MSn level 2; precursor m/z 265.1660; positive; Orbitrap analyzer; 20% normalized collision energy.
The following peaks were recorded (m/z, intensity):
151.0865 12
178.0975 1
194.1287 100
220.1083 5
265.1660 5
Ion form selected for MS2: [M+H]+
Formula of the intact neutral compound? C13H20N4O2
Predicted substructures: methoxy; urea; pyridine; piperazine
Structure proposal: CCNC(=O)N1CCN(c2cc(OC)ccn2)CC1
